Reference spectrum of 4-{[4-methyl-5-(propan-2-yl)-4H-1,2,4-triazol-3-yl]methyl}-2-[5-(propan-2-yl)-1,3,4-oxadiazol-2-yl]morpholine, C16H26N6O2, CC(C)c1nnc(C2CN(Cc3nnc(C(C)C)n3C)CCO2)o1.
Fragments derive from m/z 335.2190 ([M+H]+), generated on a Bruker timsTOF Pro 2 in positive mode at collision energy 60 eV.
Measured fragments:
mzs = [69.046, 70.029, 84.045, 85.077, 98.061, 110.072, 111.080, 126.103, 138.103, 139.087, 210.124]
intensities = [2.4, 2.1, 4.7, 2.3, 100.0, 2.2, 3.9, 9.1, 2.9, 27.9, 2.4]
CCS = 186.5
